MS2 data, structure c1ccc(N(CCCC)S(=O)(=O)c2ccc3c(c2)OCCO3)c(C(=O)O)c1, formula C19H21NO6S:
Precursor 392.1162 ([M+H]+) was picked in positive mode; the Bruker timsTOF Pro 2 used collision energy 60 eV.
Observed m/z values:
77.0388;5%, 104.0497;3%, 105.0339;3%, 106.0654;2%, 107.0130;9%, 118.0653;3%, 132.0448;100%, 134.0583;3%, 135.0443;5%, 143.0734;6%, 146.0599;3%, 150.0553;3%, 158.0968;10%
CCS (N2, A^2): 182.4
